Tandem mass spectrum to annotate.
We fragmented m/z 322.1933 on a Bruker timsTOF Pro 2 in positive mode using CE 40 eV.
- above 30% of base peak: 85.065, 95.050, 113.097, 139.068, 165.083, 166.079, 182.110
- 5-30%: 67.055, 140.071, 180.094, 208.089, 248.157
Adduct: [M+H]+
Neutral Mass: 321.1853
Precursor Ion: C17H25FN3O2+
Fragments: 182.110 C9H13FN3+; 165.083 C9H10FN2+; 139.068 C7H8FN2+; 113.097 C7H13O+; 85.065 C5H9O+
Formula: C17H24FN3O2
Rdbe: 7
Groups: amide; aniline nitrogen; pyridine; piperazine; aryl fluoride
Smiles: CCOC1(C(=O)N2CCN(c3cccc(F)n3)CC2)CCCC1
Name: 1-(1-ethoxycyclopentanecarbonyl)-4-(6-fluoropyridin-2-yl)piperazine
